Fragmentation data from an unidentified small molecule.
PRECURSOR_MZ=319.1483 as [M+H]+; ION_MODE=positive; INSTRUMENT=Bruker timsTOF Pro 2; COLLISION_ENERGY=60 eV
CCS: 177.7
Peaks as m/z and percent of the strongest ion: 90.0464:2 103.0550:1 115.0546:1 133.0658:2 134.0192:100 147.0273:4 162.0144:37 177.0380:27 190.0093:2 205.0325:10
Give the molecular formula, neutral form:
C17H22N2O2S
What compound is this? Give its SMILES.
C1CN(C(=O)c2sc3ccc(OC)cc3c2C)CCC1CN
